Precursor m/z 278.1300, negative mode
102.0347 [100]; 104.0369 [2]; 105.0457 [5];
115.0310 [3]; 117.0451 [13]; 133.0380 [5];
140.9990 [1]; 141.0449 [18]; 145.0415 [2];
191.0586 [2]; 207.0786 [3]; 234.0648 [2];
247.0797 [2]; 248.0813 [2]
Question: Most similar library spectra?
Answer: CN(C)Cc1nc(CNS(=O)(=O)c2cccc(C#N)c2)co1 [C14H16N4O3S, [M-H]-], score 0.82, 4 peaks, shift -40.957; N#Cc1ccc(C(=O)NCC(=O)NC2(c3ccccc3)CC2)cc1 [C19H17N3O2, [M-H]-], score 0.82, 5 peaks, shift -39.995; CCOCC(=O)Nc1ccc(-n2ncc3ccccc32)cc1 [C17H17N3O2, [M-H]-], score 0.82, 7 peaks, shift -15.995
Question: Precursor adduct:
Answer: [M-H]-
Question: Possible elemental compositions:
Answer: C17H17N3O (+0.4 ppm), C14H18FN3O2 (-3.7 ppm), C12H17F4N3 (+5.1 ppm), C10H22N3O4P (+8.9 ppm); 15 CHNOPSFCl formulas within 10 ppm
Question: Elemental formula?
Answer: C17H17N3O
Question: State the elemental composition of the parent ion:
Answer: C17H16N3O-
Question: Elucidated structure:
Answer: CCCC(=O)Nc1ccc(-n2ncc3ccccc32)cc1
Question: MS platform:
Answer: Bruker timsTOF Pro 2
Question: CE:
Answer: 60 eV
Question: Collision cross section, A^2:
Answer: 174.4
